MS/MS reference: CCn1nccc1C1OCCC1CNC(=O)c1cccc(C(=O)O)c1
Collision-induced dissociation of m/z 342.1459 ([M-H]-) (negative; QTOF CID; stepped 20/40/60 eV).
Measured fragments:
above 30% of base peak: 107.0622 [C6H7N2-],120.0456 [C7H6NO-],298.1562 [C17H20N3O2-],342.1474 [C18H20N3O4-]
below 5%: 268.1448 [C16H18N3O-],270.1262 [C15H16N3O2-]
CCS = 189.6
